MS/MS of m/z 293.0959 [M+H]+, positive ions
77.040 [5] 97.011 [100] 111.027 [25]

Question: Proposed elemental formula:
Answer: C14H16N2O3S
Question: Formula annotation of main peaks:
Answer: 111.027 C6H7S+; 97.011 C5H5S+
Question: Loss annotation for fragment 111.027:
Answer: C8H10N2O3
Question: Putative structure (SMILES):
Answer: O=C1CC(N(C(=O)CCc2ccsc2)C2CC2)C(=O)N1
Question: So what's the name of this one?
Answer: N-cyclopropyl-N-(2,5-dioxopyrrolidin-3-yl)-3-(thiophen-3-yl)propanamide
Question: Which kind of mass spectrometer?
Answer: Bruker timsTOF Pro 2
Question: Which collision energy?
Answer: 60 eV
Question: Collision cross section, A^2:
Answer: 163.1
